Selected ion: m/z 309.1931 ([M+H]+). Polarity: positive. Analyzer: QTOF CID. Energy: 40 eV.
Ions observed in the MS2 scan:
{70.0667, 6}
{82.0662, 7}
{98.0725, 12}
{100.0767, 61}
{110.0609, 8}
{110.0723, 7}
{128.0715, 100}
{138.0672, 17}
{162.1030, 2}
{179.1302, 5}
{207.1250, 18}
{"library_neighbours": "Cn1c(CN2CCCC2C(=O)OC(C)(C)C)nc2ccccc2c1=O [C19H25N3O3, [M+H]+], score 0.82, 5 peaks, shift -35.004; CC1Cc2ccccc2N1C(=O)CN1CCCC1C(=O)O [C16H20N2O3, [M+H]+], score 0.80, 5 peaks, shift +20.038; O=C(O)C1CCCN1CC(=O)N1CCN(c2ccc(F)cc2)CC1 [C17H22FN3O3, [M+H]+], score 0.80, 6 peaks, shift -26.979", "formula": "C15H24N4O3", "precursor_ion": "C15H25N4O3+", "smiles": "Cc1cc(NC(=O)CN2CCCC2C(=O)O)n(C(C)(C)C)n1"}
